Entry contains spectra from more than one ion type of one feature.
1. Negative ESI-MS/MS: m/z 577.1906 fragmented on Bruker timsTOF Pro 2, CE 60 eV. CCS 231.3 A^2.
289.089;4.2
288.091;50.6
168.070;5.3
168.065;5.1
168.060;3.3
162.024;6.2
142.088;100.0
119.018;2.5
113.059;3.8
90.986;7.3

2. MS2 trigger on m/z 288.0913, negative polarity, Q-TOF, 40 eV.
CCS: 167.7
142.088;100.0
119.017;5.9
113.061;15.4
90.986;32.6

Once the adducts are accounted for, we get 289.0989 from 577.1906 as [2M-H]-, 289.0986 from 288.0913 as [M-H]-.
1. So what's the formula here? C12H19NO5S
2. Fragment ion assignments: from the [2M-H]- precursor, 288.091 C12H18NO5S-, 162.024 C5H8NO3S-, 142.088 C7H12NO2-, 113.059 C6H9O2-, 90.986 C2H3O2S-
3. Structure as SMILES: O=C(O)C(CNC(=O)C1CCCS1(=O)=O)CC1CC1
